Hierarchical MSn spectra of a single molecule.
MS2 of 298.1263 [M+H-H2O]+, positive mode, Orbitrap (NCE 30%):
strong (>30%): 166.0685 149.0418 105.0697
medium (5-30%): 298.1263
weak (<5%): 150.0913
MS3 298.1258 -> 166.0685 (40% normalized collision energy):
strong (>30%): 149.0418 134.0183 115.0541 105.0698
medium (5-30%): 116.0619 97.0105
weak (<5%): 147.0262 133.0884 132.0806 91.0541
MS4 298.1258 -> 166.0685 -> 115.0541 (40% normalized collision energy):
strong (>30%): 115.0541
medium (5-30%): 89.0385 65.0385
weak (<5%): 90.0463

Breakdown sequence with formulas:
C18H20NOS+ -(C9H8O)-> C9H12NS+ -(H5NS)-> C9H7+
Question: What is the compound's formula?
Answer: C18H21NO2S
Question: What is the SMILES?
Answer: N(CC1(O)CCCc2sccc21)C(=O)Cc1cccc(C)c1
